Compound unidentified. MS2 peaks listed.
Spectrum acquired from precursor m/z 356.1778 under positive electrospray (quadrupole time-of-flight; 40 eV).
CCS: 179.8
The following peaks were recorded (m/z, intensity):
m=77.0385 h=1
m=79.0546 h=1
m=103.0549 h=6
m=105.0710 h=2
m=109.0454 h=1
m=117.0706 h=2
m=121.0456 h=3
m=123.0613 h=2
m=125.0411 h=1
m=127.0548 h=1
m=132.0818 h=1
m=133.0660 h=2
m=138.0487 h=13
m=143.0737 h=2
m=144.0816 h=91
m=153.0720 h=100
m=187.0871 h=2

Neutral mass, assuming [M+H]+: 356.1778 - 1.0073 = 355.1705 Da.
formula_candidates=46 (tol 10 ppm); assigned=C20H22FN3O2; error=+2.6 ppm; rdbe=11
Top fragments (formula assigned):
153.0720 C9H10FO+, loss of C11H13N3O
121.0456 C8H6F+, loss of C12H17N3O2
Possible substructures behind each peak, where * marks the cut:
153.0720 *C(C)c1ccc(OC)c(F)c1
121.0456 *c1ccc(C(*)C)cc1F
It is 1-[1-(3-fluoro-4-methoxyphenyl)ethyl]-3-[2-(1H-indol-3-yl)ethyl]urea, C20H22FN3O2; SMILES string c1(CCNC(=O)NC(C)c2ccc(OC)c(F)c2)c[nH]c2ccccc12.
